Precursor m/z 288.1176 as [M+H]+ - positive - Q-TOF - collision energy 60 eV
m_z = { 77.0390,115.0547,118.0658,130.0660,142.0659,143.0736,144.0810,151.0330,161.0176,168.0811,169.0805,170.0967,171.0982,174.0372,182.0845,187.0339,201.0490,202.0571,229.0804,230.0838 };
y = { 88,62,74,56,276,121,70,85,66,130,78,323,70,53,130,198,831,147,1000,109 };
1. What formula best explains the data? C15H17N3OS
2. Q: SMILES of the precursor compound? NC(=O)CSc1nc2c(n1-c1ccccc1)CCCC2
